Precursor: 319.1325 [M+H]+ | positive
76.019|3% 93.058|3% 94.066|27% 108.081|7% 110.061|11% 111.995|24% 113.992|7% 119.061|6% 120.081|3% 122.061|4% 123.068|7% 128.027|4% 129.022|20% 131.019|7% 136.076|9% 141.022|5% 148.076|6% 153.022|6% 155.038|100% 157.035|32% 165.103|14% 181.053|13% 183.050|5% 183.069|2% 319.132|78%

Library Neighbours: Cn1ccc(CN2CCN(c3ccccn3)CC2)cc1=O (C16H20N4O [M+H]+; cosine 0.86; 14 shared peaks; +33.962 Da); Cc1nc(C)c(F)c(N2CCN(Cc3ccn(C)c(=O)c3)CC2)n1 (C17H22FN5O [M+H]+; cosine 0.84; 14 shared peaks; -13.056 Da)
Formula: C16H19ClN4O
Smiles: Cn1ccc(CN2CCN(c3ccc(Cl)cn3)CC2)cc1=O
Instrument: Bruker timsTOF Pro 2
Collision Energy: stepped 20/40/60 eV
Ccs: 173.8
